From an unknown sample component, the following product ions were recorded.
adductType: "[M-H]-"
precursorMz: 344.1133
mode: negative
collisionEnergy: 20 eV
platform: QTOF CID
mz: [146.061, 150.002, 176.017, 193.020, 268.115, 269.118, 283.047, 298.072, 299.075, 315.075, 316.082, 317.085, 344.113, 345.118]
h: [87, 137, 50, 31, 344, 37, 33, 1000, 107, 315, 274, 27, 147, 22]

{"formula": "C19H20FNO2S", "smiles": "CCS(=O)c1ccccc1C(=O)NC1CC(c2ccc(F)cc2)C1"}
